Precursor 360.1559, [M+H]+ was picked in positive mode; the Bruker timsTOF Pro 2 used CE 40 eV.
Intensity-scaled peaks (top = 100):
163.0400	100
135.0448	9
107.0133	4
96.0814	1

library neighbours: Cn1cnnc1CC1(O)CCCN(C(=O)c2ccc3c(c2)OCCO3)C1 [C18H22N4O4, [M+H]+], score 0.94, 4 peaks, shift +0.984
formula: C18H21N3O5
precursor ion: C18H22N3O5+
fragments: 163.0400 C9H7O3+, 135.0448 C8H7O2+, 107.0133 C6H3O2+
smiles: Cc1noc(CC2(O)CCCN(C(=O)c3ccc4c(c3)OCCO4)C2)n1
